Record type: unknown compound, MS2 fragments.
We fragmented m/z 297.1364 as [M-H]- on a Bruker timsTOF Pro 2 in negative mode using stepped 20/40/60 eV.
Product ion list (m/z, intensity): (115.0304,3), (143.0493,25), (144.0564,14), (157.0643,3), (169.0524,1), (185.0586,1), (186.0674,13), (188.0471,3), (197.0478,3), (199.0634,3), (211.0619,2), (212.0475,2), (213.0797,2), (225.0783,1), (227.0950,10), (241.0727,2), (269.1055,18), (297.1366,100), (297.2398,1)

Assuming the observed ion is [M-H]-, M is 297.1364 + 1.0073 = 298.1437 Da.
Accurate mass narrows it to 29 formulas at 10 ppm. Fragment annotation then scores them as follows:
C16H18N4O2 +2.3 ppm, 100%
C14H23N2O3P -3.2 ppm, 97%
C8H22N6O4S +4.5 ppm, 96%
C11H19ClN8 +5.2 ppm, 94%
C9H15FN10O +7.5 ppm, 98%
C16H18N4O2 was retained as the molecular formula: +2.3 ppm, RDBE 10, best fragment agreement.
Key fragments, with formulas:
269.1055 C14H13N4O2-, loss of ethylene (C2H4)
227.0950 C12H11N4O-, loss of C4H6O
186.0674 C10H8N3O-, loss of C6H9NO
144.0564 C8H6N3-, loss of C8H11NO2
143.0493 C10H7O-, loss of C6H10N4O
Q: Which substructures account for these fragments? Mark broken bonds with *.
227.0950 *CCN(C*)C(=O)c1cccc(-c2ncn[nH]2)c1
144.0564 *c1cccc(-c2ncn[nH]2)c1
So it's O=C(c1cccc(-c2ncn[nH]2)c1)N1CCOC2(CCC2)C1, which fits C16H18N4O2.
